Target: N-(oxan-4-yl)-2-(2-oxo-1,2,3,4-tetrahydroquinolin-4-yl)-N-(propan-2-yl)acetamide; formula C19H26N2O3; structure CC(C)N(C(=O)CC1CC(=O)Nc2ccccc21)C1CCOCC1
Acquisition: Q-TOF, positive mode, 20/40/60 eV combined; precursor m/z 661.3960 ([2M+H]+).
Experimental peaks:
s above 30% of base peak: 331.2026 | m 5-30%: 144.1389 146.0608 247.1441 | w below 5%: 186.1467
Collision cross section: 249.1
